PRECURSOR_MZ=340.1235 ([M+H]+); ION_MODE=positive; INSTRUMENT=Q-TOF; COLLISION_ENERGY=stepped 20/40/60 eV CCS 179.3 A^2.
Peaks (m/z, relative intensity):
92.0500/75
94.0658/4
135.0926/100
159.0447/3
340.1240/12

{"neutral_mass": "339.1154", "formula": "C17H17N5OS", "fragments": "135.0926 C8H11N2+, 94.0658 C6H8N+, 92.0500 C6H6N+", "rdbe": "12", "smiles": "N(C)(Cc1cccnc1)Cc1nnc(C(=O)Nc2ccccc2)s1"}
